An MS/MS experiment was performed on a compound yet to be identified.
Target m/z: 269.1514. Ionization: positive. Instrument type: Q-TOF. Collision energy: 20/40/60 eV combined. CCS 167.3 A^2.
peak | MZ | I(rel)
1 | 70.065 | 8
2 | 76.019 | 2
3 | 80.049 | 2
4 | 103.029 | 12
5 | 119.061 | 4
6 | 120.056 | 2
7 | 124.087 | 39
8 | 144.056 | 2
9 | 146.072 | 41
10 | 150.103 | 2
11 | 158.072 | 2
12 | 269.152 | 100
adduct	[M+H]+
fragments	146.072 C8H8N3+, 124.087 C6H10N3+, 119.061 C7H7N2+, 103.029 C6H3N2+
formula	C14H16N6
rdbe	10
groups	aniline nitrogen; nitrile; pyridine
smiles	N#Cc1ccc(N2CCn3c(nnc3C(C)C)C2)nc1
